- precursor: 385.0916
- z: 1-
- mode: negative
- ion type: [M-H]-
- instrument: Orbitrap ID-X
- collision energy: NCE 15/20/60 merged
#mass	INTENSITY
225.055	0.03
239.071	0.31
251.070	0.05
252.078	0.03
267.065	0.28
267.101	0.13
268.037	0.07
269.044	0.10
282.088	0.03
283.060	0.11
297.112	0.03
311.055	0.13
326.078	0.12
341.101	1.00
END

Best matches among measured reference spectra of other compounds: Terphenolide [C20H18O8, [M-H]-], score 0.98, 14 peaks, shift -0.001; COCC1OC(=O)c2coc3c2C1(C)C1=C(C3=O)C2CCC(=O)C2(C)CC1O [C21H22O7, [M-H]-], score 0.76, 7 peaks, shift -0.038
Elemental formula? C20H18O8
Which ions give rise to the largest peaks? 341.101 C19H17O6-, 311.055 C17H11O6-, 267.101 C17H15O3-, 267.065 C16H11O4-, 239.071 C15H11O3-
Losses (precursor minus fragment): CO2 (carbon dioxide) to 341.101
State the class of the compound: Biphenyls and derivatives
Candidate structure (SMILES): COc1c(C2=CC(=O)CC(OC)C(=O)O2)cc(O)c(-c2ccc(O)cc2)c1O
